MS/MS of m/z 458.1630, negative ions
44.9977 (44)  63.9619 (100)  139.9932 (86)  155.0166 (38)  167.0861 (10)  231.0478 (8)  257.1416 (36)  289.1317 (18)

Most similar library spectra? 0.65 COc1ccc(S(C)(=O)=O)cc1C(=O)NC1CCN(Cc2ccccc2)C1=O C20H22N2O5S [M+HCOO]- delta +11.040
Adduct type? [M+HCOO]-
Identify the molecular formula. C23H27NO4S
What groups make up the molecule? amide, sulfone, benzene ring
Suggested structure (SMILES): CC1(CNC(=O)c2cccc(S(=O)(=O)Cc3ccccc3)c2)CCOC1C1CC1
Instrument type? Orbitrap ID-X
CE: NCE 60%
